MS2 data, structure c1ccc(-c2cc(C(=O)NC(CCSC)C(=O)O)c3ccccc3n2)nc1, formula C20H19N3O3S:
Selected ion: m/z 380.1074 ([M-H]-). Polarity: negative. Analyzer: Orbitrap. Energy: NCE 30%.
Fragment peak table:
S (30-100%) | 205.075 [C14H9N2-] 234.102 [C15H12N3-]
M (5-30%) | 223.086 46.995 [CH3S-] 221.070 336.115 [C19H18N3OS-]
W (0-5%) | 249.065 288.113 [C18H14N3O-] 257.073 183.055 [C11H7N2O-]
